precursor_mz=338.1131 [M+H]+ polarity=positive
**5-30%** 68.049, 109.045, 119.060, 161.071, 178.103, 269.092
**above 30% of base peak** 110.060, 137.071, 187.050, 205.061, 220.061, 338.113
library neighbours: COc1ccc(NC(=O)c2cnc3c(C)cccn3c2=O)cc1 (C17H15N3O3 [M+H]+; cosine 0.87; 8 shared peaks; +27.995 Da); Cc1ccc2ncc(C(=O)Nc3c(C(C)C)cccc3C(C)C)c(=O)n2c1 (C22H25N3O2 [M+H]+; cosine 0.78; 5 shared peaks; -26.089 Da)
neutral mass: 337.1063
formula: C18H15N3O4
precursor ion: C18H16N3O4+
fragments: 187.050 C10H7N2O2+; 161.071 C9H9N2O+; 119.060 C7H7N2+; 110.060 C6H8NO+
smiles: Cc1ccc2ncc(C(=O)Nc3ccc4c(c3)OCCO4)c(=O)n2c1
instrument: Orbitrap ID-X
collision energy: merged NCE 20/30/60
